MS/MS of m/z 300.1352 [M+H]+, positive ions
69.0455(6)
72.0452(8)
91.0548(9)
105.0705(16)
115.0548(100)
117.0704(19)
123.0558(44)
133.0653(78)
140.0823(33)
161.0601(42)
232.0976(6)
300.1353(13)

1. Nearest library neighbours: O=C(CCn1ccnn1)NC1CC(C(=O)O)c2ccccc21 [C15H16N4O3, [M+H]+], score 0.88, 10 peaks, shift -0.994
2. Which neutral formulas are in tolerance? C16H17N3O3 (+3.1 ppm), C11H18ClN7O (+6.0 ppm), C13H21N3O3S (-8.2 ppm), C9H14FN9O2 (+8.3 ppm), C9H22FN5OS2 (+9.8 ppm); 31 CHNOPSFCl formulas within 10 ppm
3. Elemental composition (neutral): C16H17N3O3
4. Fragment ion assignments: 161.0601 C10H9O2+, 140.0823 C6H10N3O+, 133.0653 C9H9O+, 123.0558 C6H7N2O+, 115.0548 C9H7+
5. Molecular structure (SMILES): O=C(CCn1cccn1)NC1CC(C(=O)O)c2ccccc21
6. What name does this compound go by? 3-[3-(1H-pyrazol-1-yl)propanamido]-2,3-dihydro-1H-indene-1-carboxylic acid
7. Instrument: Bruker timsTOF Pro 2
8. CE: 20/40/60 eV combined
9. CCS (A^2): 170.3
